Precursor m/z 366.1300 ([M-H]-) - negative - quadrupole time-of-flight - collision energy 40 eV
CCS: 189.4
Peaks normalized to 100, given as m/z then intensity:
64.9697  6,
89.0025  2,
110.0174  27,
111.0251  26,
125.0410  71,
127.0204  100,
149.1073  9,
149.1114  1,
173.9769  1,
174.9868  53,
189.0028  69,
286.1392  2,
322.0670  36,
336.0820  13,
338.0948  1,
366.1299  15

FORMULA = C17H22FN3O3S
FRAGMENTS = 189.0028 C7H6FO3S-, 174.9868 C6H4FO3S-, 125.0410 C7H6FO-
RDBE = 8
SMILES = CCN(CC)c1ccc(CNS(=O)(=O)c2ccc(F)c(OC)c2)cn1
